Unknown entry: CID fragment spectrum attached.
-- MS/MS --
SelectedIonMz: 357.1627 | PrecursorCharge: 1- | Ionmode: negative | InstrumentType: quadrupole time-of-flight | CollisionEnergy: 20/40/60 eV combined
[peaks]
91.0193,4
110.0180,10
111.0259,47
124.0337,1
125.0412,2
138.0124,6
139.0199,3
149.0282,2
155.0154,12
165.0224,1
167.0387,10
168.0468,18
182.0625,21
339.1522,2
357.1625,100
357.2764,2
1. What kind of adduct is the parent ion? [M-H]-
2. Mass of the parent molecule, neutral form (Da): 358.1693
3. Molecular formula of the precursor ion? C20H22FN2O3-
4. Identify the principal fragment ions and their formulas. 182.0625 C9H9FNO2-, 168.0468 C8H7FNO2-, 111.0259 C6H4FO-
5. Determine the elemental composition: C20H23FN2O3
6. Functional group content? amide; phenol; alcohol; tertiary amine; benzene ring; pyrrolidine; aryl fluoride
7. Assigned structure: CN(CC1(O)CCN(Cc2ccccc2)C1)C(=O)c1cc(F)ccc1O
